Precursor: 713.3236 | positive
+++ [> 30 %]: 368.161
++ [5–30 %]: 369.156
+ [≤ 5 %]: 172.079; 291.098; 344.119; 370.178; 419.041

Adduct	[2M+Na]+
Neutral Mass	345.1689
Formula	C18H23N3O4
Rdbe	9
Groups	amide, phenol, benzene ring
Smiles	CCc1noc(C2(NC(=O)CCc3ccccc3O)CCOCC2)n1
Instrument	Bruker timsTOF Pro 2
Collision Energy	40 eV
Ccs	258.0
